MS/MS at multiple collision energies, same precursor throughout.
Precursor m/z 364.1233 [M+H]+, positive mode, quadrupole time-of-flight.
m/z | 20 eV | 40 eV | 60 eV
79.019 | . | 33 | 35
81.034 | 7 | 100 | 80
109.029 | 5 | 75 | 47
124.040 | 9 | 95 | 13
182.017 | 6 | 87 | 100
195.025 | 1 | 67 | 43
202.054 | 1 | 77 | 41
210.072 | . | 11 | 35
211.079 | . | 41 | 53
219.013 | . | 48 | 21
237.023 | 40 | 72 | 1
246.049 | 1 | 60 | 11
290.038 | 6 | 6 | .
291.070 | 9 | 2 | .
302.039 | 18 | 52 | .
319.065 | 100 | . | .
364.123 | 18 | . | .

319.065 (C16H13ClFN2O2+) rules the low-energy spectrum, and 182.017 (C9H6ClFN+) rules the high-energy one.
formula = C18H19ClFN3O2
smiles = CN(C)Cc1ccc(C(=O)NCCc2c[nH]c3c(F)cc(Cl)cc23)o1
